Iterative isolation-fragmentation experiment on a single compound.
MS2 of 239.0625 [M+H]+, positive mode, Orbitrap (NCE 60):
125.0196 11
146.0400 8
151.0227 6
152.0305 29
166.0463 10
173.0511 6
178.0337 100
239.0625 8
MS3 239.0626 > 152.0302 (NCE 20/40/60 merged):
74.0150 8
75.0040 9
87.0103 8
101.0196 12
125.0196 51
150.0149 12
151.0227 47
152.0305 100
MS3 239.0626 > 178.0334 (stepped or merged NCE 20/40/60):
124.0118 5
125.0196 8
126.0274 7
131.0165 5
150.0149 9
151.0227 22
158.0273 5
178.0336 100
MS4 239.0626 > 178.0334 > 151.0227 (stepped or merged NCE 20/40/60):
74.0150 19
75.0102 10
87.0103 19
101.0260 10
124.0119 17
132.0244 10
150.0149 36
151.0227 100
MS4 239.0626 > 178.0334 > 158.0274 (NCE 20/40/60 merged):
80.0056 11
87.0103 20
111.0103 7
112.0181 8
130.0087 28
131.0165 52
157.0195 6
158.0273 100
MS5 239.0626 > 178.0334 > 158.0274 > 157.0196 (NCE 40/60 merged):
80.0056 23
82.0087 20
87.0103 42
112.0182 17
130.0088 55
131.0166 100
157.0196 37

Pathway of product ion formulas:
C11H9F2N2O2+ -(C2H5O2)-> C9H4F2N2+ -(CHN)-> C8H3F2N+
C11H9F2N2O2+ -(C2H5O2)-> C9H4F2N2+ -(FH)-> C9H3FN2+ -(H)-> C9H2FN2+
Formula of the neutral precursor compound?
C11H8F2N2O2
Write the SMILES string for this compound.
Cc1cc(C(=O)O)nn1-c1ccc(F)cc1F
State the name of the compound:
1-(2,4-difluorophenyl)-5-methyl-1H-pyrazole-3-carboxylic acid
